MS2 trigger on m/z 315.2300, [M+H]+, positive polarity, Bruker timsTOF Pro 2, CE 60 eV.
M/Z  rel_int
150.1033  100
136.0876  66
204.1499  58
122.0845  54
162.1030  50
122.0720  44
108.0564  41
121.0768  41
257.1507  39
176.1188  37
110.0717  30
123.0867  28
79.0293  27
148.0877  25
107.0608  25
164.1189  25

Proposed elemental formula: C17H26N6. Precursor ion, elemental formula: C17H27N6+. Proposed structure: CC(C)n1cnnc1C1CCN(c2ccnc(C(C)C)n2)CC1. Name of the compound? 2-(propan-2-yl)-4-{4-[4-(propan-2-yl)-4H-1,2,4-triazol-3-yl]piperidin-1-yl}pyrimidine.
